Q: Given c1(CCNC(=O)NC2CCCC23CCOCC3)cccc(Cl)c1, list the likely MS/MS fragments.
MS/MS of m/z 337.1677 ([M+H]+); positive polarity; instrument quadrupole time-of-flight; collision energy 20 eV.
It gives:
95.0859 7 C7H11+
121.1015 4 C9H13+
139.0312 17 C8H8Cl+
139.1121 20 C9H15O+
156.0579 100 C8H11ClN+
156.1386 22 C9H18NO+
182.1182 9 C10H16NO2+
199.0637 5 C9H12ClN2O+
337.1681 22 C18H26ClN2O2+
